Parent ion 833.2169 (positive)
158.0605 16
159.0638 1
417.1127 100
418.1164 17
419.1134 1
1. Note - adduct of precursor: [2M+H]+
2. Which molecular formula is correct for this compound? C20H20N2O6S
3. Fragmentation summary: 158.0605 C10H8NO+
4. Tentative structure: COc1ccc(C(=O)OCc2ncc(-c3ccccc3)o2)cc1S(=O)(=O)N(C)C
5. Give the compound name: (5-phenyl-1,3-oxazol-2-yl)methyl 3-(dimethylsulfamoyl)-4-methoxybenzoate
6. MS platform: Bruker timsTOF Pro 2
7. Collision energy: 20 eV
8. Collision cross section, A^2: 271.5
